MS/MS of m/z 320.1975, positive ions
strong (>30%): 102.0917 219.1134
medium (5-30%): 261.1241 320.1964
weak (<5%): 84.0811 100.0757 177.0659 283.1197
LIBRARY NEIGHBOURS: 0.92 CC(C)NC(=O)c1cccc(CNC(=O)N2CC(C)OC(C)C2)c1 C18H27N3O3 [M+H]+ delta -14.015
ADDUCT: [M+H]+
FORMULA: C17H25N3O3
FRAGMENTS: 261.1241 C14H17N2O3+; 219.1134 C12H15N2O2+; 102.0917 C5H12NO+
SMILES: CC(C)NC(=O)c1cccc(CNC(=O)N2CCOC(C)C2)c1
INSTRUMENT: Bruker timsTOF Pro 2
COLLISION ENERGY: 20 eV
CCS: 178.9
